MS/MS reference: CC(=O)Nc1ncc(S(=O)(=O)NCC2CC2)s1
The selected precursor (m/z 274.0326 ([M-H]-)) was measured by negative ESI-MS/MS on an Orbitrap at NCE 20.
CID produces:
(274.0319, 100) = C9H12N3O3S2-|(168.0595, 6)|(155.9993, 31)|(141.0123, 4) = C5H5N2OS-|
(138.9966, 50) = C5H3N2OS-|(134.0276, 34) = C4H8NO2S-|(114.9967, 2)
